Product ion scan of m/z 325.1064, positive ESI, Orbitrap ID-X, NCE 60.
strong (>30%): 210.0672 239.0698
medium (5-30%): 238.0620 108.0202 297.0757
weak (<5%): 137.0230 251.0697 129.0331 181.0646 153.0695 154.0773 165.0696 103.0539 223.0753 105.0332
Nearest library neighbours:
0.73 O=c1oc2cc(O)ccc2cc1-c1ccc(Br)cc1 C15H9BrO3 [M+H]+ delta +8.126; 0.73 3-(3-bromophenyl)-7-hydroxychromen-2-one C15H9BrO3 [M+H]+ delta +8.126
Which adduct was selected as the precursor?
[M+H]+
Which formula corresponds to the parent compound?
C19H16O5
Which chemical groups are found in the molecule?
ester; benzene ring
Exam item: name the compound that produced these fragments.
Efloxate
Deduced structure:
CCOC(=O)COc1ccc2c(=O)cc(-c3ccccc3)oc2c1
